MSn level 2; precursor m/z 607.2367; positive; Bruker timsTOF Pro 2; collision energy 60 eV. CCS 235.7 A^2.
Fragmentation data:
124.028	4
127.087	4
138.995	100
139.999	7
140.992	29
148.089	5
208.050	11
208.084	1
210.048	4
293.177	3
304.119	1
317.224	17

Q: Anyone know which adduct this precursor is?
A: [2M+H]+
Q: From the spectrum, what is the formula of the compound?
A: C16H18ClN3O
Q: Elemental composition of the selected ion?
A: C32H37Cl2N6O2+
Q: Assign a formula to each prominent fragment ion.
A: 208.050 C12H6N3O+, 138.995 C7H4ClO+
Q: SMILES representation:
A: Cc1n[nH]c(C)c1C1CCCN1C(=O)c1ccccc1Cl
